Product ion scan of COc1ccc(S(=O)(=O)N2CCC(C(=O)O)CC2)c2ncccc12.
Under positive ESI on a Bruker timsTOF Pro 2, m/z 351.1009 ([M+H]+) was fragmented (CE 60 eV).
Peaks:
77.0392	0.07
91.0545	0.07
103.0547	0.13
115.0422	0.22
117.0576	0.14
118.0650	0.07
128.0497	0.19
131.0368	0.27
143.0368	0.75
146.0602	1.00
158.0603	0.59
174.0554	0.31
Ion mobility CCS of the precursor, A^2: 178.7
